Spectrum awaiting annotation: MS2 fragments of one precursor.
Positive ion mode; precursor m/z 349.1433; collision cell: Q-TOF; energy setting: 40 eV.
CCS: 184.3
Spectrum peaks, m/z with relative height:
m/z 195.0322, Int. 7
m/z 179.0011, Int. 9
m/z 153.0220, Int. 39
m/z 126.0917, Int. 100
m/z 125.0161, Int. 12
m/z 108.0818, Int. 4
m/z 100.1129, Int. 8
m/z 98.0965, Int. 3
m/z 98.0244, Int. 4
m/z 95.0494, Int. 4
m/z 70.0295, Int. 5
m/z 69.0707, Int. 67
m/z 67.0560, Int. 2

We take [M+H]+, so the intact neutral weighs 349.1433 - 1.0073 = 348.1360 Da.
Elemental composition C17H21ClN4O2 (+2.1 ppm, RDBE 9), picked from 83 formulas within 10 ppm.
Given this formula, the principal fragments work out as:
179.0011 C8H4ClN2O+, loss of C9H18N2O
153.0220 C7H6ClN2+, loss of C10H16N2O2
126.0917 C7H12NO+, loss of C10H10ClN3O
125.0161 C7H6Cl+, loss of C10H16N4O2; chlorobenzyl
69.0707 C5H9+, loss of C12H13ClN4O2
Output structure C1CCCC1N(C)C(=O)NCCc1nc(-c2cccc(Cl)c2)no1, formula C17H21ClN4O2.
